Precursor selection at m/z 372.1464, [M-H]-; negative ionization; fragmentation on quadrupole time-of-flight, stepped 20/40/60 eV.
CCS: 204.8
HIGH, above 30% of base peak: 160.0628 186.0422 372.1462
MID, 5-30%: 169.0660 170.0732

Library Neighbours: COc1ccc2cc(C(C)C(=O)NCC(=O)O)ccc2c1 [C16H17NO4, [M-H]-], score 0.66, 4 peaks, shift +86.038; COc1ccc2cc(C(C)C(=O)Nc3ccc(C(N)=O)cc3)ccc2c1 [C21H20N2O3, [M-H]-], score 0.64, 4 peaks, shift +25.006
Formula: C21H19N5O2
Fragments: 186.0422 C8H4N5O-; 169.0660 C12H9O-; 160.0628 C7H6N5-
Smiles: c1(C(C)C(=O)Nc2nnc(-c3ccccn3)[nH]2)ccc2cc(OC)ccc2c1
